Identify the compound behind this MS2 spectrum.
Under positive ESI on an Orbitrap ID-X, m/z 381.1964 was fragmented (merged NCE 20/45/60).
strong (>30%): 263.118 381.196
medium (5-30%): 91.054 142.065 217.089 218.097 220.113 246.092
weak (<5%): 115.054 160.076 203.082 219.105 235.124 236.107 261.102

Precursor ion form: [M+H]+. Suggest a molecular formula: C26H24N2O. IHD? 16. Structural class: Organoheterocyclic compounds > Quinolines and derivatives > Phenylquinolines. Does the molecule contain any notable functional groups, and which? amide; benzene ring; pyridine. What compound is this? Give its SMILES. CCC(NC(=O)c1c(C)c(-c2ccccc2)nc2ccccc12)c1ccccc1.
